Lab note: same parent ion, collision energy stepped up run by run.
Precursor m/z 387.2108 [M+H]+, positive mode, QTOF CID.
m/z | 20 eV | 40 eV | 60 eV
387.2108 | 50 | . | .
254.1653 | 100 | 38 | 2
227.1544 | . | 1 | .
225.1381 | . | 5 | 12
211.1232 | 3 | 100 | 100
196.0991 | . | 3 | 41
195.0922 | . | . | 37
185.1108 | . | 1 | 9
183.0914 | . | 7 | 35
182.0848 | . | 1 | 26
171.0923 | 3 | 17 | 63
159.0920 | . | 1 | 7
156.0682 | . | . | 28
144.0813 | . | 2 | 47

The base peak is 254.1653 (C16H20N3+) when the collision energy is low and 211.1232 (C14H15N2+) when it is high.
- Molecular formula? C20H24F2N6
- 2D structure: c1ccccc1-n1ncc2c1CC(C)(C)CN(Cc1ncnn1CC(F)F)C2
